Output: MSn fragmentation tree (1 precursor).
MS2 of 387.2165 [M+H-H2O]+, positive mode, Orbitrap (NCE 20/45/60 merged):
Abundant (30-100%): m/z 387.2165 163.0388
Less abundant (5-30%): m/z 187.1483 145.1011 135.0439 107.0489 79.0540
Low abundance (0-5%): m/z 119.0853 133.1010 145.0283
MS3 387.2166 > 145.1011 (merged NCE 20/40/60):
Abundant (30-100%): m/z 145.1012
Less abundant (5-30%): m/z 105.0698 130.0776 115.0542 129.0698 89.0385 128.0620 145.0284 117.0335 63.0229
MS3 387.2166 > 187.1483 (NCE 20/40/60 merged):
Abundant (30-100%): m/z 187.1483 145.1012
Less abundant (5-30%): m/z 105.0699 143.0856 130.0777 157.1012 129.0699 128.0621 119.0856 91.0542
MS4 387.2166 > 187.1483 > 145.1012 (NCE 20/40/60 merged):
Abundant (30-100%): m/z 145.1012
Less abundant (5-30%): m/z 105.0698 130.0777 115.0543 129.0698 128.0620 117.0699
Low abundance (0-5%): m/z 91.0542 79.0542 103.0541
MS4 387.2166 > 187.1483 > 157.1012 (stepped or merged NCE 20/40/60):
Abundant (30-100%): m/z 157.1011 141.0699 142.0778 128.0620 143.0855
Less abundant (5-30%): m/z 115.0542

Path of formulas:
C23H31O5+ -(C12H18O5)-> C11H13+
C23H31O5+ -(C9H12O5)-> C14H19+ -(C3H6)-> C11H13+
C23H31O5+ -(C9H12O5)-> C14H19+ -(C2H6)-> C12H13+
Formula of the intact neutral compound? C23H32O6. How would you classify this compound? Organoheterocyclic compounds > Benzofurans. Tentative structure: O=Cc1c(CO)cc(O)c2c1OC1(C2)C(C)CCC2C(C)(C)C(O)C(O)CC21C. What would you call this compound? Mer NF5003B.
